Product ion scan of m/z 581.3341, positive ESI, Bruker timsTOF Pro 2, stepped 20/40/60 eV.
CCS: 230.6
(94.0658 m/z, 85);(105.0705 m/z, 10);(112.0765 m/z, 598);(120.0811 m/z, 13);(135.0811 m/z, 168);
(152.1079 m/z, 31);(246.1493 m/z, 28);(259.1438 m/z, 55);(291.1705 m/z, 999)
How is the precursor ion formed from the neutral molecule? [2M+H]+
MONOISOTOPIC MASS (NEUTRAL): 290.1630
Anyone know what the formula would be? C16H22N2O3
Contained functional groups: amide, methoxy, secondary amine, benzene ring, pyrrolidine
Which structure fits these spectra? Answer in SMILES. COCc1ccc(CNC(=O)C2CC3OCCC3N2)cc1
Name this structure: rac-(3aR,5R,6aR)-N-{[4-(methoxymethyl)phenyl]methyl}-hexahydro-2H-furo[3,2-b]pyrrole-5-carboxamide
